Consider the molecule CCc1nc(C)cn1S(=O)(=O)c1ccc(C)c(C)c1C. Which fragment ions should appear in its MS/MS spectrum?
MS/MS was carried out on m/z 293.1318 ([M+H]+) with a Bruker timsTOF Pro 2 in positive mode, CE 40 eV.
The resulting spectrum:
above 30% of base peak: [91.0542; 119.0858]
5-30%: [103.0545; 104.0620; 109.0763; 117.0701]
below 5%: [77.0383; 79.0543; 93.0700; 115.0543]
